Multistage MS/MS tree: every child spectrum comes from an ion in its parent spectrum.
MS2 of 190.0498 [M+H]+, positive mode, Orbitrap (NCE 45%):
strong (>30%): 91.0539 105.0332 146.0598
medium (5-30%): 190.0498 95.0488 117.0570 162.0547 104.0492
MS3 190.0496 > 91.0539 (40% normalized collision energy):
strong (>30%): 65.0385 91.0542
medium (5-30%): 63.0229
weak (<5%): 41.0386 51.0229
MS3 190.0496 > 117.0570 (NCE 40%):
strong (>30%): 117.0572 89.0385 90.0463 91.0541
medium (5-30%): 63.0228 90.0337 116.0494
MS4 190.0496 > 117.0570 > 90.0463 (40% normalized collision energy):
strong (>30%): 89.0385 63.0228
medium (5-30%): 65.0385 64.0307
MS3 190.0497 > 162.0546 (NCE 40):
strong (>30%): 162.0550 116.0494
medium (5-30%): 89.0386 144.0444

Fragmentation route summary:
C10H8NO3+ -(C2HO3)-> C8H7N+ -(CHN)-> C7H6+
C10H8NO3+ -(CO)-> C9H8NO2+
Give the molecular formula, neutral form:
C10H7NO3
What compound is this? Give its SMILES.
O=C(O)c1cnc(-c2ccccc2)o1
